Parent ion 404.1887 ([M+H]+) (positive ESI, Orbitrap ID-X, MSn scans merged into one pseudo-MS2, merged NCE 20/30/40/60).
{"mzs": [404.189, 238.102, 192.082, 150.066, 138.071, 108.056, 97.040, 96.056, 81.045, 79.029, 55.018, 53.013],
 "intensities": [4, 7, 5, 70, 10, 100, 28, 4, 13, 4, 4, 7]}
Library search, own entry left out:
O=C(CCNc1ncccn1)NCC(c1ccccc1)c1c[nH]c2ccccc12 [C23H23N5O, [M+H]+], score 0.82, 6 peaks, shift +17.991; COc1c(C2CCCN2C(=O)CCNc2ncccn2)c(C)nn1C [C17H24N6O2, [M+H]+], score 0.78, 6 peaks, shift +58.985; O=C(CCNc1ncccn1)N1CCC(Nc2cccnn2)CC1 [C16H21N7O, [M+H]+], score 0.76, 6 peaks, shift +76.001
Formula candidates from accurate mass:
C16H28F3NO7 (-0.9 ppm), C13H31FN5O4PS (-1.0 ppm), C23H22FN5O (+1.5 ppm), C14H31ClFN5O3S (-1.5 ppm), C23H25N5S (-4.1 ppm); 49 CHNOPSFCl formulas within 5 ppm
Deduce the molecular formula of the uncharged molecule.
C23H22FN5O
Which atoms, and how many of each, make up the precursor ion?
C23H23FN5O+
Assign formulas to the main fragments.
150.066 C7H8N3O+, 108.056 C5H6N3+, 97.040 C4H5N2O+
Calculate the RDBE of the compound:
15
Write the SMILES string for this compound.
O=C(CCNc1ncccn1)NCC(c1ccc(F)cc1)c1c[nH]c2ccccc12
